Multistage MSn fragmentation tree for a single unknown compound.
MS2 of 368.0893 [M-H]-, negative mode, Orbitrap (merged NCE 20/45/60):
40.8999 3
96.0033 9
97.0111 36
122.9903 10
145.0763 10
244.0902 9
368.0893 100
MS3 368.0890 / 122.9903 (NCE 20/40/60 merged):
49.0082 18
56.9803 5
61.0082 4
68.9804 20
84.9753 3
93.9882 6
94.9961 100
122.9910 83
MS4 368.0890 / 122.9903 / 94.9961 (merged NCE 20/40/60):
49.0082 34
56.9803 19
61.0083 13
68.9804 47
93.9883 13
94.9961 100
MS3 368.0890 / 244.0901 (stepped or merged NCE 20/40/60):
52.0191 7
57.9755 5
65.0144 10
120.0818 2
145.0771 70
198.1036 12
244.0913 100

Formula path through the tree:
C19H18N3OS2-, minus C13H15N3S gives C6H3OS-, minus CO gives C5H3S-
C19H18N3OS2-, minus C6H4OS gives C13H14N3S-
{"formula": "C19H19N3OS2", "smiles": "Cc1cccc(-n2nc3c(c2NC(=O)Cc2cccs2)CSC3)c1C"}
